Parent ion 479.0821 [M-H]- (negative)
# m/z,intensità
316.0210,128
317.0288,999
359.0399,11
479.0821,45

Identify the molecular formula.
C21H20O13
Precursor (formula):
C21H19O13-
Which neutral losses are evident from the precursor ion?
C6H10O5 (an anhydrohexose) to 317.0288
Class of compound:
Phenylpropanoids and polyketides > Flavonoids > Flavonoid glycosides
Which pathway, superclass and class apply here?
Shikimates and Phenylpropanoids > Flavonoids > Flavonols
Common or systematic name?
Quercetagitrin
Identify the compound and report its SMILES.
O=c1c(O)c(-c2ccc(O)c(O)c2)oc2cc(OC3OC(CO)C(O)C(O)C3O)c(O)c(O)c12
Natural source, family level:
Asteraceae
Which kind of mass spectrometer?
Orbitrap ID-X
CE:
NCE 30
